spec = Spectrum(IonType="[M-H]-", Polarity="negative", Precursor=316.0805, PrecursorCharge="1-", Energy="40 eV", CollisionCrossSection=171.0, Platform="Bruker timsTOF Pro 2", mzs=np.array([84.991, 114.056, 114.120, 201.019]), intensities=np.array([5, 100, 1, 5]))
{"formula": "C14H14F3NO4", "groups": "carboxylic acid, amide, benzene ring, pyrrolidine, trifluoromethyl", "smiles": "c1(OC(F)(F)F)cccc(CC(=O)N2CCCC2C(=O)O)c1", "name": "1-{2-[3-(trifluoromethoxy)phenyl]acetyl}pyrrolidine-2-carboxylic acid"}
